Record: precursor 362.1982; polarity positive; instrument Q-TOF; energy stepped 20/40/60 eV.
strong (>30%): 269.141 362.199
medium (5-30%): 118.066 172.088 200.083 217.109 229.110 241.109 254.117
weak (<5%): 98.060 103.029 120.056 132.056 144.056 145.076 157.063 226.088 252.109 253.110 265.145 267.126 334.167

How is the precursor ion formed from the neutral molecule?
[M+H]+
Which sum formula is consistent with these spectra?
C21H23N5O
Major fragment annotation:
269.141 C15H17N4O+; 241.109 C13H13N4O+; 229.110 C12H13N4O+; 200.083 C11H10N3O+; 172.088 C10H10N3+
Which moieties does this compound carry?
aniline nitrogen, benzene ring, pyridine, pyrrolidine, pyrimidine
Resolved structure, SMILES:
n1c(CC)cc(=O)[nH]c1-c1ccc(N2CCC(Nc3ccccc3)C2)nc1
